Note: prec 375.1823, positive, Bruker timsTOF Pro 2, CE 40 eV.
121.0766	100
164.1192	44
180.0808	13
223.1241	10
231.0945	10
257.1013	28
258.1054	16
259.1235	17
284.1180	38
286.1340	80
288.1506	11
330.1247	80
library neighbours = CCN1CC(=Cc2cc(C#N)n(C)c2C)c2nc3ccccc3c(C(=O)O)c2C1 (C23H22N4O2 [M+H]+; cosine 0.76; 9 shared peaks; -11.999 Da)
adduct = [M+H]+
formula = C22H22N4O2
fragments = 330.1247 C20H16N3O2+; 288.1506 C19H18N3+; 286.1340 C19H16N3+; 284.1180 C19H14N3+; 258.1054 C17H12N3+; 180.0808 C13H10N+; 164.1192 C9H14N3+; 121.0766 C7H9N2+
groups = carboxylic acid; tertiary amine; benzene ring; pyridine; pyrazole
smiles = CCN1CC(=Cc2cnn3c2CCC3)c2nc3ccccc3c(C(=O)O)c2C1
